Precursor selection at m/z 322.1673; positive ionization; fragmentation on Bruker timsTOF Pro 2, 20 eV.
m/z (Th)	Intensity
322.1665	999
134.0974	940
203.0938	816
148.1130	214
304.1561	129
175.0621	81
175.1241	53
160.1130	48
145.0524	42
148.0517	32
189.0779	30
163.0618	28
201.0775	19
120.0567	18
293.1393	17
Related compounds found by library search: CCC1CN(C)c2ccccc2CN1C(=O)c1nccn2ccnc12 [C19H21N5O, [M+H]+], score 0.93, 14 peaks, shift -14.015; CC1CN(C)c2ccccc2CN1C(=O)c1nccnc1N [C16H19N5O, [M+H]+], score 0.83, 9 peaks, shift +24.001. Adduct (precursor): [M+H]+. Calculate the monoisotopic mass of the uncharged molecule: 321.1590. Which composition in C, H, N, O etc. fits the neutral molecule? C18H19N5O. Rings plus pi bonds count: 12. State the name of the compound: 4-{imidazo[1,2-a]pyrazine-8-carbonyl}-1,3-dimethyl-2,3,4,5-tetrahydro-1H-1,4-benzodiazepine. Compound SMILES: CC1CN(C)c2ccccc2CN1C(=O)c1nccn2ccnc12.
